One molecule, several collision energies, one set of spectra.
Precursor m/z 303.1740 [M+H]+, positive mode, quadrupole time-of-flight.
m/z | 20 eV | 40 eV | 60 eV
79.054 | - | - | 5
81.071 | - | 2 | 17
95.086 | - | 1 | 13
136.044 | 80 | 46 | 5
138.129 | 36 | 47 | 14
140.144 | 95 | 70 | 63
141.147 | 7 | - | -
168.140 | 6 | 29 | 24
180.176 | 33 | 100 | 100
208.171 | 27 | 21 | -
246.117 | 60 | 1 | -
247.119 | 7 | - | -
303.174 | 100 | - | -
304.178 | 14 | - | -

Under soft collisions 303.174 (C14H27N2O3S+) leads; under hard collisions 180.176 (C12H22N+) leads.
{"formula": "C14H26N2O3S", "smiles": "CC(C)(NS(C)(=O)=O)C(=O)N1CCC2(CCCC2)CC1"}
